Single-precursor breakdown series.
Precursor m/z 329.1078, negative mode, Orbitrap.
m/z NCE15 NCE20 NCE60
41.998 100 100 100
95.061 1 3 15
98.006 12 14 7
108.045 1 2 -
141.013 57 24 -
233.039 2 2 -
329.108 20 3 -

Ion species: [M-H]-. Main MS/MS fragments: 141.013 C5H5N2OS-, 98.006 C4H4NS-, 95.061 C5H7N2-, 41.998 CNO-. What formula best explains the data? C16H18N4O2S. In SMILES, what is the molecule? Cc1cc(C)n(C(CNC(=O)Nc2cccs2)c2ccco2)n1.
